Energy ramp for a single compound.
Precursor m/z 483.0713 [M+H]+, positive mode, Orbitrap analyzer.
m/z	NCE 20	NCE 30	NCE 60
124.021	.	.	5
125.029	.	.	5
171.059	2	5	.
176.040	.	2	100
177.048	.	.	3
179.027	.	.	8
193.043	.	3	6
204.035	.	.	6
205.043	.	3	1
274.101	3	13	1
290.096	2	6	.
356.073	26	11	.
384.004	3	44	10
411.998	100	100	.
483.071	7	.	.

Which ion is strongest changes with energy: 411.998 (C16H12ClFN3O3S2+) at the low end, 176.040 (C9H8N2S+) at the high end.
1. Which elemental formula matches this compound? C20H20ClFN4O3S2
2. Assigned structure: Cc1csc(-c2cc(S(=O)(=O)Nc3cc(F)ccc3Cl)cn2CC(=O)N2CCCC2)n1
